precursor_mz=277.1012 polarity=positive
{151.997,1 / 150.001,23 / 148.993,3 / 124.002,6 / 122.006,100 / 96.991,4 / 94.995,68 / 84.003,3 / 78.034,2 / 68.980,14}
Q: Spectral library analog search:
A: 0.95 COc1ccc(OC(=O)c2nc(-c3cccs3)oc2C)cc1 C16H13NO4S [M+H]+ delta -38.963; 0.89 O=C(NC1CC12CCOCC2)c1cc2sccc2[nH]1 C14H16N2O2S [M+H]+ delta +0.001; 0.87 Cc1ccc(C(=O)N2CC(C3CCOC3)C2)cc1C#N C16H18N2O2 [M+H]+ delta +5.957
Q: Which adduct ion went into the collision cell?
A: [M+H]+
Q: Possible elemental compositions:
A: C6H18ClFN6OS (+1.4 ppm), C8H15F3N2O5 (+2.2 ppm), C14H16N2O2S (+2.4 ppm), C11H20ClF3S (+4.7 ppm), C15H17O3P (+8.7 ppm); 36 CHNOPSFCl formulas within 10 ppm
Q: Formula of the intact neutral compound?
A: C14H16N2O2S
Q: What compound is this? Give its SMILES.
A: CCN(C(=O)c1nc(-c2cccs2)oc1C)C1CC1
Q: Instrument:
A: Bruker timsTOF Pro 2
Q: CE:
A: 60 eV
Q: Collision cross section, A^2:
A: 158.9
